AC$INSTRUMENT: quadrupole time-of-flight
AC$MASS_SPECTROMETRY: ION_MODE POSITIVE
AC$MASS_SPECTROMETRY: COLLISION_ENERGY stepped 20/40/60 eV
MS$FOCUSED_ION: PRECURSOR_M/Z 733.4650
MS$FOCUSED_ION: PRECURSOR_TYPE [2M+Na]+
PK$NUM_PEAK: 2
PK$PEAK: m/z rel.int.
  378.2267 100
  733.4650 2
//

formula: C20H29N5O
